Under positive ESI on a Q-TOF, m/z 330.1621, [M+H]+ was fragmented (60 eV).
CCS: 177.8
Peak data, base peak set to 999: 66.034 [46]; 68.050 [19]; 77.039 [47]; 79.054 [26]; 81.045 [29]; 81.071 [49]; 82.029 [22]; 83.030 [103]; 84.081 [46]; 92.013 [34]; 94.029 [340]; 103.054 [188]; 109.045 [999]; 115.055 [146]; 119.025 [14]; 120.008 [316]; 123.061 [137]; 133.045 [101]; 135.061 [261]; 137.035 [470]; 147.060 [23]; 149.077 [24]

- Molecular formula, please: C18H20FN3O2
- Canonical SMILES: CC1(Cc2cccc(F)c2)CCCN1C(=O)c1cc(C(N)=O)c[nH]1
- Any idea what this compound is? 5-{2-[(3-fluorophenyl)methyl]-2-methylpyrrolidine-1-carbonyl}-1H-pyrrole-3-carboxamide
